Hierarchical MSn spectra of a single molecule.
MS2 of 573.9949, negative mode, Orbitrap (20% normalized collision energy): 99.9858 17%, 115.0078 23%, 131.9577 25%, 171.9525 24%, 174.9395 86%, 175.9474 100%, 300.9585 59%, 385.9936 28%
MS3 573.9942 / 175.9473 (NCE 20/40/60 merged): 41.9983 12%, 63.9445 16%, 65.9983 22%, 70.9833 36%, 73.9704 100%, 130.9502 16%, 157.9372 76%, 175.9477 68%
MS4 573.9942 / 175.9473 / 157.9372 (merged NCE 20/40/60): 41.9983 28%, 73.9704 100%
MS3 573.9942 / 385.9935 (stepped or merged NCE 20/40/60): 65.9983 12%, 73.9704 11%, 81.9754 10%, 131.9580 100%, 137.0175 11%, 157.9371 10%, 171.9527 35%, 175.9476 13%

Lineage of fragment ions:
C17H16N7O8S4-, minus C13H14N6O5S2 gives C4H2NO3S2-, minus H2O gives C4NO2S2-
Q: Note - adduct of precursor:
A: [M-H]-
Q: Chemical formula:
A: C17H17N7O8S4
Q: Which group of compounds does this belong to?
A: Beta lactams
Q: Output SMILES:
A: COC1(NC(=O)C2SC(=C(C(N)=O)C(=O)O)S2)C(=O)N2C(C(=O)O)=C(CSc3nnnn3C)CSC21
Q: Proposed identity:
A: cefotetan
